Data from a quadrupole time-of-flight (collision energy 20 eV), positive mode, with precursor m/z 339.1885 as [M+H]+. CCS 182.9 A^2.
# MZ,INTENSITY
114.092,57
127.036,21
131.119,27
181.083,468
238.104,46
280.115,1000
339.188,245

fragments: 280.115 C15H16F2NO2+, 181.083 C11H11F2+, 114.092 C6H12NO+
formula: C18H24F2N2O2
rdbe: 7
groups: amide; benzene ring; aryl fluoride
smiles: Fc1cc(F)ccc1C1(C(=O)NCCC(=O)NC(C)C)CCCC1
